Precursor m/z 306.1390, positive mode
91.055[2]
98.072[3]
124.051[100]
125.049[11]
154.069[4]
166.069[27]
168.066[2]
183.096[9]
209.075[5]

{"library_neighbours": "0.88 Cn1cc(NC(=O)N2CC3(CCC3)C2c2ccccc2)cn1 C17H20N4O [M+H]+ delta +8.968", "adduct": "[M+H]+", "formula": "C14H19N5OS", "fragments": "209.075 C10H13N2OS+; 183.096 C9H15N2S+; 166.069 C9H12NS+; 154.069 C8H12NS+; 124.051 C5H6N3O+", "groups": "amide, pyrazole, thiazole", "smiles": "Cc1nc2c(s1)CCCC2CNC(=O)c1cnn(C)c1N", "instrument": "Bruker timsTOF Pro 2", "collision_energy": "40 eV", "ccs": "171.4"}
